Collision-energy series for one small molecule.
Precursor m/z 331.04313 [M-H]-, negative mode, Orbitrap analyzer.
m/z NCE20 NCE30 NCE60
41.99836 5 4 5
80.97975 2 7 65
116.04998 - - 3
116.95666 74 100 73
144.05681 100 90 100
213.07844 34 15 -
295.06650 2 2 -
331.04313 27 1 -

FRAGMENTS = 213.07844 C11H9N4O-, 144.05681 C8H6N3-, 116.95666 C4H2ClS-, 80.97975 C4HS-
FORMULA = C15H13ClN4OS
SMILES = O=C(NCCn1ccc(-c2ccncc2)n1)c1ccc(Cl)s1
